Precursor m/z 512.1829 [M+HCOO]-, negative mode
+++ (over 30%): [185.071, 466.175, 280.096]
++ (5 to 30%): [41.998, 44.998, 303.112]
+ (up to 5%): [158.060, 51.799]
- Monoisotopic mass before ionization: 467.1845
- Neutral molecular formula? C28H25N3O4
- Fingerprint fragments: 41.998 = cyanate
- SMILES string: CN1C(=O)c2ccccc2C(C(=O)NCCc2c[nH]c3ccccc23)C1c1ccc2c(c1)OCO2
- Which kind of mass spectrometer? Orbitrap ID-X
- Which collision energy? NCE 20
